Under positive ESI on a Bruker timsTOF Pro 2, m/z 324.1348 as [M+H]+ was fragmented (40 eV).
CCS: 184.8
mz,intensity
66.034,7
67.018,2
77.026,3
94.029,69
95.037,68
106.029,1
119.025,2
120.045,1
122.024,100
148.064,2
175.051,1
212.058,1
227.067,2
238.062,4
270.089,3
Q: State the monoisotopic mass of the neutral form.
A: 323.1270
Q: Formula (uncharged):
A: C18H17N3O3
Q: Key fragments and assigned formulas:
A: 238.062 C13H8N3O2+, 95.037 C5H5NO+, 94.029 C5H4NO+, 77.026 C5H3N+, 66.034 C4H4N+
Q: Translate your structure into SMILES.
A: o1nc(-c2ccccc2OC)nc1-c1ccnc(OC2CCC2)c1
Q: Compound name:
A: 2-cyclobutoxy-4-[3-(2-methoxyphenyl)-1,2,4-oxadiazol-5-yl]pyridine
